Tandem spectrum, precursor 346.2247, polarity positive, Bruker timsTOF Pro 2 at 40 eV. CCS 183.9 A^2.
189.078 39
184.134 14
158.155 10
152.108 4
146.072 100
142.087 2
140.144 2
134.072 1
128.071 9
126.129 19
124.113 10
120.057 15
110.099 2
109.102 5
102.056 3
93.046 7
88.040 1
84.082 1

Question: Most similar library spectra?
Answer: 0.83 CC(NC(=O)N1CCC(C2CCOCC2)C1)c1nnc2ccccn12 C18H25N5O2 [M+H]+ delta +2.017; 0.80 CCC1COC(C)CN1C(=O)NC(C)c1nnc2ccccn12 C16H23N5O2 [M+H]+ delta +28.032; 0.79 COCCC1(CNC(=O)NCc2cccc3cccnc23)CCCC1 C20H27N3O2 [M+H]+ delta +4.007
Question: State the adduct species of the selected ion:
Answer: [M+H]+
Question: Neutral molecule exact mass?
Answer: 345.2165
Question: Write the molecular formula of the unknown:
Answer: C18H27N5O2
Question: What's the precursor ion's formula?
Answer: C18H28N5O2+
Question: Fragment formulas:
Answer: 189.078 C9H9N4O+; 146.072 C8H8N3+; 126.129 C8H16N+
Question: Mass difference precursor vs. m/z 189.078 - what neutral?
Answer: C9H19NO
Question: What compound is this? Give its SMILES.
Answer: CCCC1(COC)CCCN1C(=O)NC(C)c1nnc2ccccn12
